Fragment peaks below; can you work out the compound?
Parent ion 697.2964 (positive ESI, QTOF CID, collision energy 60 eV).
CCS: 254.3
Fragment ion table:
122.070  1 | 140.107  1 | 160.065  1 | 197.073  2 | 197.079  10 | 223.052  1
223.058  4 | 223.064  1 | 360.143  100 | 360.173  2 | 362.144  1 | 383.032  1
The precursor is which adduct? [2M+Na]+. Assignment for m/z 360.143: C18H19N5NaO2+. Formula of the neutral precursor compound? C18H19N5O2. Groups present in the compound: methoxy; urea; benzene ring. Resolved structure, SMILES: COc1cccc(CNC(=O)Nc2ncn(Cc3ccccc3)n2)c1. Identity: 3-(1-benzyl-1H-1,2,4-triazol-3-yl)-1-[(3-methoxyphenyl)methyl]urea.
